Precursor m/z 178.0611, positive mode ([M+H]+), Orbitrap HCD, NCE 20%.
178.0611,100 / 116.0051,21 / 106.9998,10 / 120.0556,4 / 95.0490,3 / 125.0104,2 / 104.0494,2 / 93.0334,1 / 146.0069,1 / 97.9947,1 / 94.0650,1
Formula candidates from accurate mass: C8H7N3O2 (0.0 ppm). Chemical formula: C8H7N3O2. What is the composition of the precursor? C8H8N3O2+. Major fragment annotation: 120.0556 C6H6N3+. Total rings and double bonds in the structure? 7. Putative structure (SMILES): c1cccc2c1nnn2CC(=O)O.
